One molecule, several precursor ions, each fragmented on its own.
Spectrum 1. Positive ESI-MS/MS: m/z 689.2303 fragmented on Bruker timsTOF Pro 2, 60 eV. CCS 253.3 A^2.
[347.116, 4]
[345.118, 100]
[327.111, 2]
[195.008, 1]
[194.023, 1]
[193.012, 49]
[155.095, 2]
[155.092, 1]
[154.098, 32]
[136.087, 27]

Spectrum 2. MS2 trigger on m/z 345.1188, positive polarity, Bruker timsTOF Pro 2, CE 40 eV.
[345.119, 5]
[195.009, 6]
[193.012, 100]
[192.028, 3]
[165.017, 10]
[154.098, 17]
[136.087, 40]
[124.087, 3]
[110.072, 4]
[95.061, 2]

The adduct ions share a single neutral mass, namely 344.1115 from 689.2303 as [2M+H]+; 344.1115 from 345.1188 as [M+H]+.
formula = C17H17FN4OS
fragments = from the [2M+H]+ precursor, 345.118 C17H18FN4OS+, 193.012 C10H6FOS+, 136.087 C7H10N3+
smiles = Cc1c(C(=O)NC2CCc3nnc(C)n3C2)sc2cccc(F)c12
